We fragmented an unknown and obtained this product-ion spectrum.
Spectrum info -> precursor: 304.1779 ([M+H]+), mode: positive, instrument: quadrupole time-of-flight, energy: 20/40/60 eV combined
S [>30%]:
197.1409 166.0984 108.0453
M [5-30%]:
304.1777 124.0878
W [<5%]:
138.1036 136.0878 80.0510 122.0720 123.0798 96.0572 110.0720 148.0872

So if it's [M+H]+, the molecule itself is 304.1779 - 1.0073 = 303.1706 Da.
Entry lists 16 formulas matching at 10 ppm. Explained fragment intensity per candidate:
C12H22FN5O3 -0.1 ppm, 100%
C13H26N3O3P -1.8 ppm, 100%
C15H21N5O2 +3.6 ppm, 100%
C12H25N5O2S -7.5 ppm, 100%
Fragment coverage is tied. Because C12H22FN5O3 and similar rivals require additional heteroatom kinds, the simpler C15H21N5O2 is chosen (+3.6 ppm; RDBE 8).
Formulas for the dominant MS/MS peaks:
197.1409 C9H17N4O+, loss of C6H5NO
166.0984 C8H12N3O+, loss of C7H10N2O
138.1036 C7H12N3+, loss of C8H10N2O2
136.0878 C7H10N3+, loss of C8H12N2O2
124.0878 C6H10N3+, loss of C9H12N2O2
108.0453 C6H6NO+, loss of C9H16N4O
80.0510 C5H6N+, loss of C10H16N4O2
Assigned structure C1COC(CN(C)C(=O)c2cc[nH]c2C)C1c1nc(C)n[nH]1; molecular formula C15H21N5O2.
